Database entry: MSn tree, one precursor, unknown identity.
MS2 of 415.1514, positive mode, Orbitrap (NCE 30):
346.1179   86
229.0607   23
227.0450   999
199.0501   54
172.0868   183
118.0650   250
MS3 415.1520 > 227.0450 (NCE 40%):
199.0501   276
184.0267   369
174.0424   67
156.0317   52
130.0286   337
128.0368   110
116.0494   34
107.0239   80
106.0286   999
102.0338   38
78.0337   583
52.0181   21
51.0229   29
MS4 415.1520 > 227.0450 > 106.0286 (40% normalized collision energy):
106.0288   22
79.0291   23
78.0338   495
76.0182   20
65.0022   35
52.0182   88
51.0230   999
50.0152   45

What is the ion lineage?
C22H19N6O3+ -(C10H12N4)-> C12H7N2O3+
{"adduct": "[M+H]+", "formula": "C22H18N6O3", "smiles": "n1c(-c2ccco2)cc(C(=O)NCc2ccccc2Cn2cncn2)c2c(C)noc12"}
